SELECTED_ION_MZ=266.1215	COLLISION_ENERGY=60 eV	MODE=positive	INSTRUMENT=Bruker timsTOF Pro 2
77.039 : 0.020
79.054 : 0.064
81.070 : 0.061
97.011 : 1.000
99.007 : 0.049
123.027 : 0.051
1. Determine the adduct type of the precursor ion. [M+H]+
2. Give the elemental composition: C14H19NO2S
3. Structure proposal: C1(C(=O)N2CC(O)C2)(c2cccs2)CCCCC1
4. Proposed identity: 1-[1-(thiophen-2-yl)cyclohexanecarbonyl]azetidin-3-ol
